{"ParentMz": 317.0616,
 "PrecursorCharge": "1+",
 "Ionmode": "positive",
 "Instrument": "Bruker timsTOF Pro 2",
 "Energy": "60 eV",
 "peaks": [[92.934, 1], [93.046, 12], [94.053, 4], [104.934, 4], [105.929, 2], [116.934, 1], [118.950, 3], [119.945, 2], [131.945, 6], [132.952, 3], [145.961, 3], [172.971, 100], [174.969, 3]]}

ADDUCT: [M+H]+
FORMULA: C11H17BrN4O2
SMILES: COC1CC(C(N)=O)N(Cc2c(Br)cnn2C)C1
NAME: (2S,4S)-1-[(4-bromo-1-methyl-1H-pyrazol-5-yl)methyl]-4-methoxypyrrolidine-2-carboxamide
